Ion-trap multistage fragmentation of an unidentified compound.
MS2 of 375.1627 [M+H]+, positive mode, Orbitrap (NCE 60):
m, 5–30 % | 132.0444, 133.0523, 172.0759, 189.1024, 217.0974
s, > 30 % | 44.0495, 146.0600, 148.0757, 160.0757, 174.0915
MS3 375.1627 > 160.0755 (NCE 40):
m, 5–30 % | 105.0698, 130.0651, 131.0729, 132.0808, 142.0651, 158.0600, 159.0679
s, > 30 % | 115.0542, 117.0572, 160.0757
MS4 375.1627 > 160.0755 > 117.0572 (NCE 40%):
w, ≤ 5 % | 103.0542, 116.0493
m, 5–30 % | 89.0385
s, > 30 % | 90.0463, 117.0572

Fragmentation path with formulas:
C19H21F2N4O2+ -(C9H11F2N3O)-> C10H10NO+ -(C2H3O)-> C8H7N+
Formula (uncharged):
C19H20F2N4O2
Predicted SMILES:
CC(NC(=O)N1CC2CC(C1)c1cccc(=O)n1C2)c1c(F)cncc1F
